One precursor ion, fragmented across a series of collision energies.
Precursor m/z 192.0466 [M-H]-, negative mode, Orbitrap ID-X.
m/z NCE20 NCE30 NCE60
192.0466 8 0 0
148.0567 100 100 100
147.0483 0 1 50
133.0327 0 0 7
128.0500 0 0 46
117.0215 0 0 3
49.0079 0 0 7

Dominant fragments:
148.0567 C9H7FN-; 147.0483 C9H6FN-; 128.0500 C9H6N-
Candidate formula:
C10H8FNO2
Known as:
6-fluoro-4-methyl-1H-indole-2-carboxylic acid
Structure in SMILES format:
Cc1cc(F)cc2[nH]c(C(=O)O)cc12
